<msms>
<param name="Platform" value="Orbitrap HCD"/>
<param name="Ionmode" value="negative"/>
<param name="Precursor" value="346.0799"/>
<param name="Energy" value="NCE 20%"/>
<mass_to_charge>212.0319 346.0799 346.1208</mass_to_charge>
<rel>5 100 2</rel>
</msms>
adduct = [M-H]-
formula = C17H12F3N3O2
groups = amide; benzene ring; pyridine; trifluoromethyl
smiles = Cc1ccnc(NC(=O)c2c[nH]c3c(C(F)(F)F)cccc3c2=O)c1
name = 4-hydroxy-N-(4-methylpyridin-2-yl)-8-(trifluoromethyl)quinoline-3-carboxamide
